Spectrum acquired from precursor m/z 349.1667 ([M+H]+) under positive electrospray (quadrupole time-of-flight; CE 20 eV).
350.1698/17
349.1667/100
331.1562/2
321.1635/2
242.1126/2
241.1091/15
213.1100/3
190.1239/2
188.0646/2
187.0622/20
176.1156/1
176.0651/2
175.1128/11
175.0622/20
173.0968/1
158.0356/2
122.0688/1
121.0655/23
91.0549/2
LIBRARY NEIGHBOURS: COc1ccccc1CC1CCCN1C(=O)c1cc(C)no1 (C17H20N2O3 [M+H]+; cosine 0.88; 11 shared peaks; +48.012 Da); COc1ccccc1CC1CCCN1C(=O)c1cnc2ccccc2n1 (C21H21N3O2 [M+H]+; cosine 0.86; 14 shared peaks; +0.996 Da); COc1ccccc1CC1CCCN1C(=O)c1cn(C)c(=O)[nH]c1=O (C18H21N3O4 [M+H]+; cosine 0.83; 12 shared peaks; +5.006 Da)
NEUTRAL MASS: 348.1586
FORMULA: C20H20N4O2
RDBE: 13
GROUPS: amide; methoxy; benzene ring; piperidine
SMILES: c1cccc2nc(C(=O)N3CCCCC3c3ccccc3OC)nnc12
